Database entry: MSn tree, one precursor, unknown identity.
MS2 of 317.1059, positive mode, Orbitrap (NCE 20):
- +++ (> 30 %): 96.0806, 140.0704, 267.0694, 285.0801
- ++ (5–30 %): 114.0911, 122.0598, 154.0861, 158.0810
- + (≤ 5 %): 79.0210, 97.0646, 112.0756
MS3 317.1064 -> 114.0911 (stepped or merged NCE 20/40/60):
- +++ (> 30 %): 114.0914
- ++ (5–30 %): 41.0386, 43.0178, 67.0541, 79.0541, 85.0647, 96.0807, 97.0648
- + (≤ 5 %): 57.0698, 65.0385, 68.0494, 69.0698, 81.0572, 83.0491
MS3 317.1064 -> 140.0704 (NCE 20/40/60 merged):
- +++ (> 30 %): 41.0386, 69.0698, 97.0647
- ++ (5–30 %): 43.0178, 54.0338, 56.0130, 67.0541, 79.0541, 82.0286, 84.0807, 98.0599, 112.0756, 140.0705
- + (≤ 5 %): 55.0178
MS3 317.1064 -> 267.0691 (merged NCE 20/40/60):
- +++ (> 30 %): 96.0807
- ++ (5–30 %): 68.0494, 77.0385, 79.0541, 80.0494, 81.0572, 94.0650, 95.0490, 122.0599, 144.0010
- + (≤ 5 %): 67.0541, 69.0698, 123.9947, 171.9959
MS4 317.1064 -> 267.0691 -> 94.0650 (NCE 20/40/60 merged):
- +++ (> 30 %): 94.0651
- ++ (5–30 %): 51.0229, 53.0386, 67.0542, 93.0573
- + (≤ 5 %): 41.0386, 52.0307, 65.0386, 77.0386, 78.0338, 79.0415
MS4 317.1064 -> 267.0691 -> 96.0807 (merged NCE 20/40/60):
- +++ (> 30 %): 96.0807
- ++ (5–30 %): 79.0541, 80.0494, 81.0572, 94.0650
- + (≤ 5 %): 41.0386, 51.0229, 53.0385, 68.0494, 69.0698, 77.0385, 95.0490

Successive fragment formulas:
C14H19ClFN2O3+ -(C8H7ClFNO2)-> C6H12NO+
C14H19ClFN2O3+ -(C7H9ClFNO)-> C7H10NO2+
C14H19ClFN2O3+ -(CH6O2)-> C13H13ClFN2O+ -(C7H5ClFNO)-> C6H8N+
C14H19ClFN2O3+ -(CH6O2)-> C13H13ClFN2O+ -(C7H3ClFNO)-> C6H10N+
ADDUCT	[M+H]+
FORMULA	C14H18ClFN2O3
SMILES	COC1(CO)CCN(C(=O)Nc2cccc(F)c2Cl)CC1
